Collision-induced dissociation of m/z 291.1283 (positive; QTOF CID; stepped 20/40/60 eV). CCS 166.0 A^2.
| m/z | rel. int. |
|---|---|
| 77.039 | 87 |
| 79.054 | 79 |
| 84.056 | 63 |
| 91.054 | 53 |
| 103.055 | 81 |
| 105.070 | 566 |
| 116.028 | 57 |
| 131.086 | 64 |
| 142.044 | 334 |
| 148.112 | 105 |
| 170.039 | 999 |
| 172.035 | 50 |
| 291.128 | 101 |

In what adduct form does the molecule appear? [M+H]+. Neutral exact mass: 290.1201. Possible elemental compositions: C10H21ClF2N2O3 (+0.5 ppm), C14H24ClO2P (+2.7 ppm), C14H18N4OS (+3.1 ppm); 29 CHNOPSFCl formulas within 10 ppm. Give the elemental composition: C14H18N4OS. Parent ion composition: C14H19N4OS+. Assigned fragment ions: 170.039 C6H8N3OS+, 148.112 C10H14N+, 142.044 C5H8N3S+, 105.070 C8H9+, 103.055 C8H7+, 84.056 C3H6N3+, 79.054 C6H7+, 77.039 C6H5+. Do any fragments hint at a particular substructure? 91.054 = benzyl/tropylium, 77.039 = phenyl. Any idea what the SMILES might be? CC(Sc1nncn1C)C(=O)NCCc1ccccc1.
